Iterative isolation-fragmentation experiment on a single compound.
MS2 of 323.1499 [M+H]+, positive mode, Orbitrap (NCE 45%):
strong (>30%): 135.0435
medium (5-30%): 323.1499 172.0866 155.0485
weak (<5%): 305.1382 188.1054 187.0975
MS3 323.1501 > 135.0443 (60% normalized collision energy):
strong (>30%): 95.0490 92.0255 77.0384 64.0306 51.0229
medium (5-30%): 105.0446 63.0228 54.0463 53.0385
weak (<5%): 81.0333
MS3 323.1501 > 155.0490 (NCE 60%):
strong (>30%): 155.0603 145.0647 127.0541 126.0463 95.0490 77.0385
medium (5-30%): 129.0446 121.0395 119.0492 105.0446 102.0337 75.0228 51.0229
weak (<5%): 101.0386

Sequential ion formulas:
C18H19N4O2+ -(C10H12N4)-> C8H7O2+
Anyone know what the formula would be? C18H18N4O2. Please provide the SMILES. COc1ccc(C(=O)NCc2cncc(-c3cnn(C)c3)c2)cc1.
